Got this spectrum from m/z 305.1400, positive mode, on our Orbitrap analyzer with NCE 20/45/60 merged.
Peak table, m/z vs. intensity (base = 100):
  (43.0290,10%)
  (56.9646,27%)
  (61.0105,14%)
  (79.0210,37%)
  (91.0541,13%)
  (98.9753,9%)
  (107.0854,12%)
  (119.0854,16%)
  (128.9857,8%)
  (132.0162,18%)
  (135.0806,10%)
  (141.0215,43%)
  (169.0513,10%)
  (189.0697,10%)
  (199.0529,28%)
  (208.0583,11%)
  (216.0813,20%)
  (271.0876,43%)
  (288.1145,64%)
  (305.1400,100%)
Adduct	[M+H]+
Formula	C18H16N4O
Smiles	N=C(N)c1ccc(-c2ccc(-c3ccc(C(=N)N)cc3)o2)cc1
Name	Furamidine
